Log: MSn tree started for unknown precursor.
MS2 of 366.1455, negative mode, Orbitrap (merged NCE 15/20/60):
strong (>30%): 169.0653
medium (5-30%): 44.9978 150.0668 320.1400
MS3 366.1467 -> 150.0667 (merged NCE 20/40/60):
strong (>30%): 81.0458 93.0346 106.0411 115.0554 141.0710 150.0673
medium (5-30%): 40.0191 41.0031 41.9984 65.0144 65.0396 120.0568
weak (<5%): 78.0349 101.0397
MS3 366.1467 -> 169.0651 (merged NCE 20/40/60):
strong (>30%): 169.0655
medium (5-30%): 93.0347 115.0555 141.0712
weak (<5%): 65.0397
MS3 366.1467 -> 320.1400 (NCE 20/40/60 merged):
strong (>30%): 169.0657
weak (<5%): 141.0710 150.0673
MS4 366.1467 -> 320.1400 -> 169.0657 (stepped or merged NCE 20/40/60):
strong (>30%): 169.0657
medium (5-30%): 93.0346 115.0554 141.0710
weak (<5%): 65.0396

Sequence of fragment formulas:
C20H20N3O4- -(C13H12O3)-> C7H8N3O-
C20H20N3O4- -(C8H11N3O3)-> C12H9O-
C20H20N3O4- -(CH2O2)-> C19H18N3O2- -(C7H9N3O)-> C12H9O-
Q: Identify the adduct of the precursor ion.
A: [M+HCOO]-
Q: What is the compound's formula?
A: C19H19N3O2
Q: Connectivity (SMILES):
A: Cc1cc(C(=O)NCCOc2ccccc2-c2ccccc2)n[nH]1
